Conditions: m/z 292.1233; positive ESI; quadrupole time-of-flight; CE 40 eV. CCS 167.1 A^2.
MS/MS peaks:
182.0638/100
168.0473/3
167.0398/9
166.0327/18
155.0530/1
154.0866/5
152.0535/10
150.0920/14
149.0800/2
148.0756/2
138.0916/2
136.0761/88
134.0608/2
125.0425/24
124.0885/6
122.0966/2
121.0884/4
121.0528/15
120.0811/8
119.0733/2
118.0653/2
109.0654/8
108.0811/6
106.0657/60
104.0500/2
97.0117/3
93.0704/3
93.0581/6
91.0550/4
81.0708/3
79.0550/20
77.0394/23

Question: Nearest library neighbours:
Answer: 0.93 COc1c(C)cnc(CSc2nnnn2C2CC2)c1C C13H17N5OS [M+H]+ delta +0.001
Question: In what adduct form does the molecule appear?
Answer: [M+H]+
Question: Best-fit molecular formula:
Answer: C13H17N5OS
Question: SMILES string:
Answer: C=CCn1nnnc1SCc1ncc(C)c(OC)c1C
